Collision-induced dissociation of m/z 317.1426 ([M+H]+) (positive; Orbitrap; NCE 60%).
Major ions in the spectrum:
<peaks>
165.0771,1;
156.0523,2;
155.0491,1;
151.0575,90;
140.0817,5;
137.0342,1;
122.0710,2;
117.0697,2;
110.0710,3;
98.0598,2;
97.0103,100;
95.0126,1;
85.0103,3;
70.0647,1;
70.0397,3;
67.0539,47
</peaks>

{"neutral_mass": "316.1358", "formula": "C16H20N4OS", "smiles": "O=C(N1CC(Cn2cncn2)C1)C1(c2cccs2)CCCC1"}
